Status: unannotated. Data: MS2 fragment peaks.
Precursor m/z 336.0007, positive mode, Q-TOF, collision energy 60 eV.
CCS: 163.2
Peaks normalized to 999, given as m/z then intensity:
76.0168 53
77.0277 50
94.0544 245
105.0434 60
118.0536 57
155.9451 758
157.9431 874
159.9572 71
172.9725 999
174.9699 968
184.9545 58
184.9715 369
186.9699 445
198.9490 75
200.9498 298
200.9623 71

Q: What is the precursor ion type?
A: [M+H]+
Q: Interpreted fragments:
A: 198.9490 C6H4BrN2O+, 184.9715 C6H6BrN2+, 155.9451 C5H3BrN+, 118.0536 C7H6N2+, 105.0434 C6H5N2+, 76.0168 C5H2N+
Q: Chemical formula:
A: C10H14BrN3O3S
Q: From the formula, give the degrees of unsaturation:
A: 5
Q: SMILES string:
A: CCS(=O)(=O)N(C)CC(=O)Nc1ccc(Br)cn1
